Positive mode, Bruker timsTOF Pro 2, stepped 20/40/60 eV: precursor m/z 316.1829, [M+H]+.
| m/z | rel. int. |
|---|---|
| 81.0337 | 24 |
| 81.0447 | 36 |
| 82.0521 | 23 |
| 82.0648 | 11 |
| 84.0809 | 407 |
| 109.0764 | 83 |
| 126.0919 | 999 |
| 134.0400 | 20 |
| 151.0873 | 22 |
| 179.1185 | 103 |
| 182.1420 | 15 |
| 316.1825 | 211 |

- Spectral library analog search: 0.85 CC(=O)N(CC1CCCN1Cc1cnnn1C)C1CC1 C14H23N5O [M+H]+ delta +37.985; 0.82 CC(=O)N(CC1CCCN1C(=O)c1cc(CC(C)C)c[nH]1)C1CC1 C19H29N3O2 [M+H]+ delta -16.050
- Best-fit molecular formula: C18H22FN3O
- Which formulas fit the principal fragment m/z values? 179.1185 C10H15N2O+; 126.0919 C7H12NO+; 84.0809 C5H10N+
- Inferred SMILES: CC(=O)N(CC1CCCN1Cc1ccc(C#N)cc1F)C1CC1
